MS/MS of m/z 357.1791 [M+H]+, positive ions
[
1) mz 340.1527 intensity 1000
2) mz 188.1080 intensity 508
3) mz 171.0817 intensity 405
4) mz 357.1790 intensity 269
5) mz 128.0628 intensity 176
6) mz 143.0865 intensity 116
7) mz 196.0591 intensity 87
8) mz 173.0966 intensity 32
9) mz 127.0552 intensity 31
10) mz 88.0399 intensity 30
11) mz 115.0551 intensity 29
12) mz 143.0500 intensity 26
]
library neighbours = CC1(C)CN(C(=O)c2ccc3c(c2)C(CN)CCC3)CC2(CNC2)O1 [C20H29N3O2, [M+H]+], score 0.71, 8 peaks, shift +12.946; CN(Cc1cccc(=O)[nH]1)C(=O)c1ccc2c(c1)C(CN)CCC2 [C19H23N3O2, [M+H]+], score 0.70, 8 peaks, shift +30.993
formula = C18H23F3N2O2
groups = amide, primary amine, benzene ring, morpholine, trifluoromethyl
smiles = C(N)C1CCCc2ccc(C(=O)N3CCOC(C(F)(F)F)C3C)cc21
instrument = Bruker timsTOF Pro 2
collision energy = 20/40/60 eV combined
ccs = 189.5
